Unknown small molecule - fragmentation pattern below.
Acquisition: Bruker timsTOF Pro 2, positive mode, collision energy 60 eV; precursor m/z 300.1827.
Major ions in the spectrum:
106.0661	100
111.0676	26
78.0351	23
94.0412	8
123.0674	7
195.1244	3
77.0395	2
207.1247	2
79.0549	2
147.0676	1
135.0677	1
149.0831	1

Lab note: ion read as [M+H]+, so M = 300.1827 - 1.0073 = 299.1754 Da.
My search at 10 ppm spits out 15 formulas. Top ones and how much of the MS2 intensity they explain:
C13H22FN5O2 -1.1 ppm, 100%
C16H21N5O +2.7 ppm, 100%
C14H26N3O2P -2.8 ppm, 100%
C15H26ClN3O -3.4 ppm, 100%
C11H27FN3O3P -6.6 ppm, 100%
Both C16H21N5O and C13H22FN5O2 account for the product ions equally. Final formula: C16H21N5O (+2.7 ppm, RDBE 9).
Formulas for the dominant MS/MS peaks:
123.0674 C5H7N4+, loss of C11H15NO
111.0676 C4H7N4+, loss of C12H15NO
106.0661 C7H8N+, loss of C9H14N4O
94.0412 C4H4N3+, loss of C12H18N2O
78.0351 C5H4N+, loss of C11H18N4O
In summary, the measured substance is C(CNc1nccc(NC2CCCOC2)n1)c1ccccn1, of composition C16H21N5O.
